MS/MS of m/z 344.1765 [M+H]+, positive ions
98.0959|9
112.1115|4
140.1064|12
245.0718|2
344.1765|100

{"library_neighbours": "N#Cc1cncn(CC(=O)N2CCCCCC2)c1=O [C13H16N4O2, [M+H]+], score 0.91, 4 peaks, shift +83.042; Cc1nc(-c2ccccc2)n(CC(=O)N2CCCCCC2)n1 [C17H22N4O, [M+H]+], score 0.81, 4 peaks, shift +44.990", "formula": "C19H22FN3O2", "rdbe": "10", "groups": "amide; benzene ring; piperidine; pyrimidine; aryl fluoride", "smiles": "Cc1cc(OCC(=O)N2CCC(C)CC2)nc(-c2ccc(F)cc2)n1", "name": "2-{[2-(4-FLUOROPHENYL)-6-METHYLPYRIMIDIN-4-YL]OXY}-1-(4-METHYLPIPERIDIN-1-YL)ETHAN-1-ONE", "instrument": "Orbitrap ID-X", "collision_energy": "20% (normalized)"}
